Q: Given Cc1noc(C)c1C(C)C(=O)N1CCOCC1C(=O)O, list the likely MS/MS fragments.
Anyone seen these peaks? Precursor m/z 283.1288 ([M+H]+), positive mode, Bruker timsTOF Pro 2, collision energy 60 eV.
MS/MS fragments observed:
big peaks [over 30%] | 82.0656 [C5H8N+], 110.0604 [C6H8NO+]
mid-size peaks [5 to 30%] | 67.0417 [C4H5N+], 68.0497 [C4H6N+], 80.0496 [C5H6N+], 86.0605 [C4H8NO+], 124.0757 [C7H10NO+]
small peaks [up to 5%] | 77.0383, 83.0509 [C5H7O+], 94.0654 [C6H8N+], 106.0650 [C7H8N+]
Collision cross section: 162.1
